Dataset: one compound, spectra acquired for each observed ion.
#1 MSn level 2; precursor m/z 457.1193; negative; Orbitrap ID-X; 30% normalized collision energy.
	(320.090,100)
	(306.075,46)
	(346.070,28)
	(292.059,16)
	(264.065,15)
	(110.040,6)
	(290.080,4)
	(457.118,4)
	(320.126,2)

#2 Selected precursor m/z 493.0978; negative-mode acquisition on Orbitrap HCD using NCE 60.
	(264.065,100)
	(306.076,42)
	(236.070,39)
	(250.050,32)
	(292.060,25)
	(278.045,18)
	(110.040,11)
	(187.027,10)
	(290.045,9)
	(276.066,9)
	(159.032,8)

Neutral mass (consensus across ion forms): 458.1266 from 457.1193 as [M-H]-, 458.1284 from 493.0978 as [M+Cl]-
FORMULA: C26H19FN2O5
FRAGMENTS: from the [M-H]- precursor, 306.075 C18H12NO4-; 292.059 C17H10NO4-; 290.080 C18H12NO3-; 264.065 C16H10NO3-; 110.040 C6H5FN-
SMILES: O=C(c1ccccc1)c1cn(CC(=O)Nc2ccc(F)cc2)c2cc3c(cc2c1=O)OCCO3
